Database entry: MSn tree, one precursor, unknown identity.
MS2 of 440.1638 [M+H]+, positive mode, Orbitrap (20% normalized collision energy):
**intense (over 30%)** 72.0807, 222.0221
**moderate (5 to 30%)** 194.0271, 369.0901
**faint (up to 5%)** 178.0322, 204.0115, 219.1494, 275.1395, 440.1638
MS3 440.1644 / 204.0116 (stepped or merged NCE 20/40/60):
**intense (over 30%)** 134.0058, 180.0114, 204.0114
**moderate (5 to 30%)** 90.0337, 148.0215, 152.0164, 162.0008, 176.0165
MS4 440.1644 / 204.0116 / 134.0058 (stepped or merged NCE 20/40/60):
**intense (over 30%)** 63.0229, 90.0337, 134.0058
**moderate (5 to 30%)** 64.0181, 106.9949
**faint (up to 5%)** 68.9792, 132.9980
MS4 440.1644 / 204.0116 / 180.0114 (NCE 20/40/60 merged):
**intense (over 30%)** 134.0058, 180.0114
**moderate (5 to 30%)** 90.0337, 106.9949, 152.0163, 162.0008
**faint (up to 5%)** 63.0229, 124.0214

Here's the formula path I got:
C23H26N3O4S+, minus C13H20N2O2 gives C10H6NO2S+, minus C3H2O2 gives C7H4NS+
C23H26N3O4S+, minus C13H20N2O2 gives C10H6NO2S+, minus C2 gives C8H6NO2S+
FORMULA	C23H25N3O4S
SMILES	O=C(NC(Cc1ccccc1)C(=O)N1CCCC1)C(O)C(O)c1nc2ccccc2s1
